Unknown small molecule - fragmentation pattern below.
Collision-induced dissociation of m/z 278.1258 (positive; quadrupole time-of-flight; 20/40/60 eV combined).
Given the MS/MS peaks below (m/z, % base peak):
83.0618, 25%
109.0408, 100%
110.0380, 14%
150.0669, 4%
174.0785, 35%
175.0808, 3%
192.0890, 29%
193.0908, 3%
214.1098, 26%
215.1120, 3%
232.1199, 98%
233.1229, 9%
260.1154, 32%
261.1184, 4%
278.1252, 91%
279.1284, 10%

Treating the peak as [M+H]+ leaves a neutral of 278.1258 - 1.0073 = 277.1185 Da.
With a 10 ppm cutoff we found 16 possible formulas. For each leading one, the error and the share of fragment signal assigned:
C10H20N3O4P -2.2 ppm, 91%
C12H15N5O3 +3.7 ppm, 92%
C7H13F2N9O -9.3 ppm, 84%
C12H15N5O3 explains the most fragment signal, so it is taken as the formula (+3.7 ppm, 8 rings plus double bonds).
Product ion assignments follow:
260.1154 C12H14N5O2+, loss of water (H2O)
232.1199 C11H14N5O+, loss of formic acid (or H2O + CO) (CH2O2)
192.0890 C8H10N5O+, loss of C4H6O2
174.0785 C8H8N5+, loss of C4H8O3
109.0408 C5H5N2O+, loss of C7H11N3O2
For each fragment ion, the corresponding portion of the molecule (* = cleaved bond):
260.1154 *C(=O)C(C)(C)n1ccc(NC(=O)c2cnn(C)c2)n1
232.1199 *C(C)(C)n1ccc(NC(=O)c2cnn(C)c2)n1
192.0890 *n1ccc(NC(=O)c2cnn(C)c2)n1
109.0408 *C(=O)c1cnn(C)c1
The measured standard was 2-methyl-2-[3-(1-methyl-1H-pyrazole-4-amido)-1H-pyrazol-1-yl]propanoic acid (C12H15N5O3), SMILES Cn1cc(C(=O)Nc2ccn(C(C)(C)C(=O)O)n2)cn1.
